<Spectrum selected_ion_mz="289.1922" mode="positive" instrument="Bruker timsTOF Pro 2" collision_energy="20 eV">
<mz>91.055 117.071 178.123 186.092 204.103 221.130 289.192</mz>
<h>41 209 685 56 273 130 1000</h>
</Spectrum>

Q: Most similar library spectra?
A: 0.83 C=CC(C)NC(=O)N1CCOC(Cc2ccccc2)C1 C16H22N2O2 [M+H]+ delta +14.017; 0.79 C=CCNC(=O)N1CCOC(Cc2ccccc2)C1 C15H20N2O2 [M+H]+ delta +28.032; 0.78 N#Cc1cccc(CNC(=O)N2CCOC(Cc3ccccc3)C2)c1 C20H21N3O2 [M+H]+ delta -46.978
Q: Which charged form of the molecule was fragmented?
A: [M+H]+
Q: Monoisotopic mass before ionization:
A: 288.1838
Q: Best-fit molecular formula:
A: C17H24N2O2
Q: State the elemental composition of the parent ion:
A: C17H25N2O2+
Q: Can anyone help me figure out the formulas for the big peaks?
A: 221.130 C12H17N2O2+, 204.103 C12H14NO2+, 186.092 C12H12NO+, 178.123 C11H16NO+, 117.071 C9H9+
Q: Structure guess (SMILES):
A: CC(NC(=O)N1CCOC(Cc2ccccc2)C1)C1CC1
